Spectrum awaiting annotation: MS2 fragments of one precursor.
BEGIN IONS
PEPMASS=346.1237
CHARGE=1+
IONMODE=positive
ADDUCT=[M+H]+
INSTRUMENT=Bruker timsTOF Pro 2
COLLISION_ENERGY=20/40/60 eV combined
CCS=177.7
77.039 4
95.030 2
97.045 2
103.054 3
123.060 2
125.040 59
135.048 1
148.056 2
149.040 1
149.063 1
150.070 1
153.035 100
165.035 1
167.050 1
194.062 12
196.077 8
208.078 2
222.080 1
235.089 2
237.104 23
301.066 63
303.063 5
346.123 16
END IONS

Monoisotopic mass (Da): 345.1159
Composition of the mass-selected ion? C14H21FN3O4S+
Annotate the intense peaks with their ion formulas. 301.066 C12H14FN2O4S+; 153.035 C8H6FO2+; 125.040 C7H6FO+
Suggest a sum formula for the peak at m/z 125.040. C7H6FO+
What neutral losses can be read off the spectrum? C2H7N (dimethylamine or ethylamine) to 301.066
Key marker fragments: 77.039 = phenyl
Empirical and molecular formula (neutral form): C14H20FN3O4S
Unsaturation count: 6
Which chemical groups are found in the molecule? carboxylic acid; tertiary amine; sulfonamide; benzene ring; piperazine; aryl fluoride
Structure, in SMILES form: CN(C)S(=O)(=O)N1CCN(Cc2ccc(C(=O)O)cc2F)CC1
Identify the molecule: 4-{[4-(dimethylsulfamoyl)piperazin-1-yl]methyl}-3-fluorobenzoic acid
